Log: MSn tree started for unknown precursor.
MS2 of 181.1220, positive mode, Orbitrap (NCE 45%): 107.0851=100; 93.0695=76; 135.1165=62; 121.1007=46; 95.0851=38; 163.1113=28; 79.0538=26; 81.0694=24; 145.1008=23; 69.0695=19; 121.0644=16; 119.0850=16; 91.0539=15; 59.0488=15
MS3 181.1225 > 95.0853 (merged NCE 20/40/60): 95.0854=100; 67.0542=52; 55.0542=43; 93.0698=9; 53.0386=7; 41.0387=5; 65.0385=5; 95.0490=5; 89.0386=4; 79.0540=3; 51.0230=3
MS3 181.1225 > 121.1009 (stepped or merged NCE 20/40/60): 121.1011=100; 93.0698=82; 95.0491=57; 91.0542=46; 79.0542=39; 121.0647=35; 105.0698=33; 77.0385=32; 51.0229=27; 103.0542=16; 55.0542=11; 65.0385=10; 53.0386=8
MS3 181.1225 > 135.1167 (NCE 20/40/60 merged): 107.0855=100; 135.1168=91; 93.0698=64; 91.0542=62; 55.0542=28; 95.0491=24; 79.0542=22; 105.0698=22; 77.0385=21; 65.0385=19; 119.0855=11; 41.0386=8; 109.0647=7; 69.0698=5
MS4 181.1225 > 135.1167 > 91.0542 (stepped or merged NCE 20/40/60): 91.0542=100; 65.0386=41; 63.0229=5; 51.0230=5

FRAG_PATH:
C11H17O2+ -(C4H6O2)-> C7H11+
C11H17O2+ -(C2H4O2)-> C9H13+
C11H17O2+ -(CH2O2)-> C10H15+ -(C3H8)-> C7H7+
Adduct: [M+H]+
Formula: C11H16O2
Smiles: C1=C2C(C)(C)CCCC2(C)OC1=O
Name: Dihydroactinidiolide
